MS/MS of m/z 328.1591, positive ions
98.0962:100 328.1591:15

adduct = [M+H]+
formula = C17H21N5S
smiles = c1cccc(CCc2nn3c(CN4CCCCC4)nnc3s2)c1
instrument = Orbitrap ID-X
collision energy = NCE 20%
